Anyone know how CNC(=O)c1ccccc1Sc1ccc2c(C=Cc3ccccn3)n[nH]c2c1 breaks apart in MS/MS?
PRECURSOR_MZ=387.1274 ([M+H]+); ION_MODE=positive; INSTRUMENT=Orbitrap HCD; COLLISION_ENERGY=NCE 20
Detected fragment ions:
m/z	RelativeIntensity	assignment
356.084	100.0	C21H14N3OS+
387.127	61.1	C22H19N4OS+
105.069	5.5
166.031	2.3	C8H8NOS+
